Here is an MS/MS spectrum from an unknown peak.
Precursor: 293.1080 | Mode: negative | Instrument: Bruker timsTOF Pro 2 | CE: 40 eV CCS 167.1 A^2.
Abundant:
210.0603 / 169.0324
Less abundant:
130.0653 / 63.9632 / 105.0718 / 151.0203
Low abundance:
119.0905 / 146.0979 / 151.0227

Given [M-H]-, one obtains M = 293.1080 + 1.0073 = 294.1153 Da.
Accurate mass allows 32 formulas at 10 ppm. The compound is C13H18N4O2S (+0.8 ppm, 7 rings plus double bonds).
Candidate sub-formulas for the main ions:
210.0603 C10H12NO2S-, loss of C3H5N3
169.0324 C8H9O2S-, loss of C5H8N4
105.0718 C8H9-, loss of C5H8N4O2S
63.9632 O2S-, loss of C13H17N4
Here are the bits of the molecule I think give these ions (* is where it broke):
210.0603 *C(C)NS(=O)(=O)c1cc(C)ccc1C
169.0324 *S(=O)(=O)c1cc(C)ccc1C
105.0718 *c1cc(C)ccc1C
Output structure Cc1ccc(C)c(S(=O)(=O)NC(C)c2nncn2C)c1, formula C13H18N4O2S.
